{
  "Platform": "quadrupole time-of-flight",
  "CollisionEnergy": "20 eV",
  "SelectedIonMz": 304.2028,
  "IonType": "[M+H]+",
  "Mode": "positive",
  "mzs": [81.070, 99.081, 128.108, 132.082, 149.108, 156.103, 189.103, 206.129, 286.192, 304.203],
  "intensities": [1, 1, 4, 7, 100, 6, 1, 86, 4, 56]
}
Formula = C17H25N3O2
Smiles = CC(C)CCC(=O)NCC(=O)N1CCCC1c1cccnc1
